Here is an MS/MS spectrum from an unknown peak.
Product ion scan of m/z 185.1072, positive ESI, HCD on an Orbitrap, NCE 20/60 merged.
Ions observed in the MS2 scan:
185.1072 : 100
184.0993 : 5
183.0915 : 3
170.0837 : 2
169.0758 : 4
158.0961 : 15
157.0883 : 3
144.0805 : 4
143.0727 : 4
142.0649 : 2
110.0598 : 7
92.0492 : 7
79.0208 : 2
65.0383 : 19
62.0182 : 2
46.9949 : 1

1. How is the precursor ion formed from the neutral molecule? [M+H]+
2. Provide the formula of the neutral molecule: C12H12N2
3. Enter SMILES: c1nc(-c2ccc(C)cn2)ccc1C
4. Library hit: 5,5'-Dimethyl-2,2'-bipyridine
